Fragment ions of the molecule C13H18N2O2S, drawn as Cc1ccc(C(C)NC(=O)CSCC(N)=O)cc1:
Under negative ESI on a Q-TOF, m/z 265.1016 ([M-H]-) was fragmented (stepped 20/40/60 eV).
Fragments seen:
• 87.986 = 6 C2H2NOS-
• 91.056 = 3 C7H7-
• 98.025 = 21
• 132.081 = 4 C9H10N-
• 160.077 = 2 C10H10NO-
• 176.108 = 5 C11H14NO-
• 206.065 = 26 C11H12NOS-
• 213.102 = 16
• 231.114 = 100
• 265.102 = 10 C13H17N2O2S-
Ion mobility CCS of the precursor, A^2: 166.9
